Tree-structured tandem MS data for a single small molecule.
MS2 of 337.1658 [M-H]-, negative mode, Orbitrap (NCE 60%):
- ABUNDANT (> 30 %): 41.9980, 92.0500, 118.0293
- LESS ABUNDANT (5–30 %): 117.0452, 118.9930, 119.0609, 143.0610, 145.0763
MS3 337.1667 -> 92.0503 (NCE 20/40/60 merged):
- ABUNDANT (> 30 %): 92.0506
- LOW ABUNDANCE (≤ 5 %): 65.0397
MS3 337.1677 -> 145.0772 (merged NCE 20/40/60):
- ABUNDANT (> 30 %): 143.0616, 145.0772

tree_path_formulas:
C19H21N4O2- -(C13H15N3O2)-> C6H6N-
C19H21N4O2- -(C10H12N2O2)-> C9H9N2-
Formula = C19H22N4O2
Smiles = CCNC(=O)c1ccc(NC(=O)N2CCCC2c2cccnc2)cc1
